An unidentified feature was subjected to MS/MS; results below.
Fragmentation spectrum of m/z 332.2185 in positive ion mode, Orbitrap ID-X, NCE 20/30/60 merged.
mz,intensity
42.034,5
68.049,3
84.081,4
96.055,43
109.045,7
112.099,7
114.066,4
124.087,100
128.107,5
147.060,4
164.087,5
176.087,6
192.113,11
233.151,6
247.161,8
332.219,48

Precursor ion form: [M+H]+
So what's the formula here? C16H25N7O
2D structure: CCn1nc(C)c(CNCC2CCC(c3nc(C4CC4)n[nH]3)O2)n1
